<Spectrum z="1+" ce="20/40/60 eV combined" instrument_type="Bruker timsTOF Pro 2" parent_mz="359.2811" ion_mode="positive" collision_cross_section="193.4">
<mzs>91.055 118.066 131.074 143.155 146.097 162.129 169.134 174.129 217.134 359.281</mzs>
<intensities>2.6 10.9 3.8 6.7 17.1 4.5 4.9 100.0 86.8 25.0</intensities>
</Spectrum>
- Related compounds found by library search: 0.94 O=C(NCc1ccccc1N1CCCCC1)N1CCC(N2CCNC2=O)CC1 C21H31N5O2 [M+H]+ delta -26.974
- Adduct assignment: [M+H]+
- Which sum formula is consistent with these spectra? C21H34N4O
- Annotated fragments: 217.134 C13H17N2O+; 174.129 C12H16N+; 169.134 C9H17N2O+; 162.129 C11H16N+; 146.097 C10H12N+; 143.155 C8H19N2+; 131.074 C9H9N+; 118.066 C8H8N+
- Detected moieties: tertiary amine, aniline nitrogen, urea, benzene ring, piperidine, pyrrolidine
- SMILES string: N(C)(CC)CC1CCN(C(=O)NCc2ccccc2N2CCCCC2)C1
